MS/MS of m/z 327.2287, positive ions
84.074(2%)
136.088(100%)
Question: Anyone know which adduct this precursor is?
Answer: [M+H]+
Question: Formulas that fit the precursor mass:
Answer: C18H26N6 (-1.4 ppm), C15H27FN6O (-4.9 ppm), C16H33F2O2P (+8.6 ppm); 17 CHNOPSFCl formulas within 10 ppm
Question: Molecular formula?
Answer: C18H26N6
Question: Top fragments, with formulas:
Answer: 136.088 C7H10N3+
Question: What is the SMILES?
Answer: CCc1cc(NC2CCN(c3cc(C)nc(C)n3)CC2)nc(C)n1
Question: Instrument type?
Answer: Bruker timsTOF Pro 2
Question: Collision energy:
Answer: 40 eV
Question: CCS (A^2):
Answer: 210.4
